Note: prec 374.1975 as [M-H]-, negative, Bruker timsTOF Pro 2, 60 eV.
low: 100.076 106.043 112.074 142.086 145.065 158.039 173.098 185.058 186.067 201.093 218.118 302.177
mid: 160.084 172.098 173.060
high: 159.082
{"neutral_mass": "375.2046", "formula": "C21H29NO5", "fragments": "173.060 C11H9O2-, 172.098 C8H14NO3-, 159.082 C11H11O-", "groups": "carboxylic acid, amide, methoxy, benzene ring", "smiles": "COc1ccc2c(c1)CCCC2CC(=O)N(CCC(=O)O)C1CCOCC1", "name": "3-[2-(6-methoxy-1,2,3,4-tetrahydronaphthalen-1-yl)-N-(oxan-4-yl)acetamido]propanoic acid"}
